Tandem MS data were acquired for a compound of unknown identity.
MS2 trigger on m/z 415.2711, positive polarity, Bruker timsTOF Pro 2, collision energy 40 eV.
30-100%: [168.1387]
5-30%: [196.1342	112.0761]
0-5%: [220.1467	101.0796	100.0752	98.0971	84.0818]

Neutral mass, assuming [M+H]+: 415.2711 - 1.0073 = 414.2638 Da.
54 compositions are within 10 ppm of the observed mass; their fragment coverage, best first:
C16H34N10OS +0.1 ppm, 99%
C20H35FN4O4 -1.0 ppm, 99%
C23H34N4O3 +1.8 ppm, 99%
Fragment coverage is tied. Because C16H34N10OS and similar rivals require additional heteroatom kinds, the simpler C23H34N4O3 is chosen (+1.8 ppm; RDBE 9).
Taking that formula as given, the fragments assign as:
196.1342 C11H18NO2+, loss of C12H17N3O
168.1387 C10H18NO+, loss of C13H17N3O2
112.0761 C6H10NO+, loss of C17H25N3O2
Substructures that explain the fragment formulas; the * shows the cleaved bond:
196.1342 *C(=O)C(CC(C)C)N1CCCCC1=O
168.1387 *C(CC(C)C)N1CCCCC1=O
Which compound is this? N-({1-[4-methyl-2-(2-oxopiperidin-1-yl)pentanoyl]piperidin-4-yl}methyl)pyridine-2-carboxamide, C23H34N4O3, SMILES C1CCN(C(CC(C)C)C(=O)N2CCC(CNC(=O)c3ccccn3)CC2)C(=O)C1.
